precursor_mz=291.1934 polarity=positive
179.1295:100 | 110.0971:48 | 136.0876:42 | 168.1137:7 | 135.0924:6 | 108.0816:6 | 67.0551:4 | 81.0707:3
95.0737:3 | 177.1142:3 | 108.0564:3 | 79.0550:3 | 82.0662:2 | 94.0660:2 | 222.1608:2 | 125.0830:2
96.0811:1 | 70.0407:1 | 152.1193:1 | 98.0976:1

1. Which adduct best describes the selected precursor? [M+H]+
2. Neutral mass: 290.1855
3. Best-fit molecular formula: C14H22N6O
4. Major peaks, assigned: 179.1295 C9H15N4+, 168.1137 C8H14N3O+, 136.0876 C7H10N3+, 135.0924 C8H11N2+, 110.0971 C7H12N+
5. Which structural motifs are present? tertiary amine; piperidine
6. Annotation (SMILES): CCCc1nc(CN2CCCC(Cn3cncn3)C2)no1
7. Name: 1-[(5-propyl-1,2,4-oxadiazol-3-yl)methyl]-3-[(1H-1,2,4-triazol-1-yl)methyl]piperidine
8. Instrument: Bruker timsTOF Pro 2
9. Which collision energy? 40 eV
10. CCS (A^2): 169.5
